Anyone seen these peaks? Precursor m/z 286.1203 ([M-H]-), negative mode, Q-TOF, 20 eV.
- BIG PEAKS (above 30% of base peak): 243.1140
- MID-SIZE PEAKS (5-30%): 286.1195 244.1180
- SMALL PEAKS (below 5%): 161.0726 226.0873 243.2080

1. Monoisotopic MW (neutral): 287.1270
2. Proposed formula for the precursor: C15H16N3O3-
3. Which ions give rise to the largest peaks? 243.1140 C14H15N2O2-, 226.0873 C14H12NO2-, 161.0726 C9H9N2O-
4. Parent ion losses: CHNO (isocyanic acid) to 243.1140
5. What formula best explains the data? C15H17N3O3
6. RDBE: 9
7. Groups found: amide, imide, urea, benzene ring
8. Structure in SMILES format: CC1CC1C(=O)Nc1ccc(C2CC(=O)NC(=O)N2)cc1
